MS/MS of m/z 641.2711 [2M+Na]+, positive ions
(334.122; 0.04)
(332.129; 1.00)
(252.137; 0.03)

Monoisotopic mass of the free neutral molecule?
309.1399
Elemental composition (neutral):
C16H23NO3S
Q: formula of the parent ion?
C32H46N2NaO6S2+
Which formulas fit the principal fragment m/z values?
332.129 C16H23NNaO3S+; 252.137 C15H19NNaO+
Double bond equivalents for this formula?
6
Annotation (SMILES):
Cc1cc(C)cc(C2(C(=O)NCCCS(C)(=O)=O)CC2)c1
Instrument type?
Bruker timsTOF Pro 2
Energy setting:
60 eV
Collision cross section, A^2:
265.9
